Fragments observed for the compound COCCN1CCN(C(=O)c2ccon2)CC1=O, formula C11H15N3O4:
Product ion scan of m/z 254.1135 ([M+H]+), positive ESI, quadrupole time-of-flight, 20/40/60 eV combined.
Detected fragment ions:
96.0086	7% C4H2NO2+
98.0609	2% C5H8NO+
99.0685	4% C5H9NO+
125.0717	12% C6H9N2O+
126.0792	8% C6H10N2O+
139.0510	3% C6H7N2O2+
164.0829	2% C8H10N3O+
192.0775	15% C9H10N3O2+
194.0569	2% C8H8N3O3+
194.0932	3% C9H12N3O2+
222.0889	100% C10H12N3O3+
254.1141	3% C11H16N3O4+
Collision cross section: 154.3
